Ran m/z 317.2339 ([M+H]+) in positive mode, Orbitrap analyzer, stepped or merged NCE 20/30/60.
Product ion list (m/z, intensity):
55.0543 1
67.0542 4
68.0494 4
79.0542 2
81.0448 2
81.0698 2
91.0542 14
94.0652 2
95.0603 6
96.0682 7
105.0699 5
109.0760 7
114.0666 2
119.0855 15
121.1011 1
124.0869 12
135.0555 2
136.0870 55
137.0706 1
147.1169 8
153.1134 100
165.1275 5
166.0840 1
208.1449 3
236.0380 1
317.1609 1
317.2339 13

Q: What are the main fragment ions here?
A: 153.1134 C7H13N4+; 136.0870 C7H10N3+; 119.0855 C9H11+
Q: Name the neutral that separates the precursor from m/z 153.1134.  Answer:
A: C11H16O
Q: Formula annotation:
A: C18H28N4O
Q: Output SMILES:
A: C1CC1c1nc(CNC2(CO)C3CC4CC(C3)CC2C4)n(C)n1
